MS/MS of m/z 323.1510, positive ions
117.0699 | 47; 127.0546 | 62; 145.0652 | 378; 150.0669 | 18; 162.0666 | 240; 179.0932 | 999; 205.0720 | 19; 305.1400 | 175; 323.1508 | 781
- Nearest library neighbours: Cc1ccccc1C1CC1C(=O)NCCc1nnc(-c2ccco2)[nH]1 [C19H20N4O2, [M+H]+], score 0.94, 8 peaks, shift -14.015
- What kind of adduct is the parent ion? [M+H]+
- Candidate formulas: C15H27FO2S2 (+0.2 ppm), C12H24Cl2N6 (-0.7 ppm), C18H18N4O2 (+2.3 ppm), C17H23ClN2O2 (-3.4 ppm), C10H22F4N4OS (-4.1 ppm); 39 CHNOPSFCl formulas within 10 ppm
- Molecular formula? C18H18N4O2
- What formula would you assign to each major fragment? 305.1400 C18H17N4O+, 179.0932 C8H11N4O+, 162.0666 C8H8N3O+, 145.0652 C10H9O+, 127.0546 C10H7+, 117.0699 C9H9+
- Output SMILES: O=C(NCCc1nnc(-c2ccco2)[nH]1)C1CC1c1ccccc1
- Instrument: Bruker timsTOF Pro 2
- Energy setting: 20 eV
- CCS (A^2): 182.1
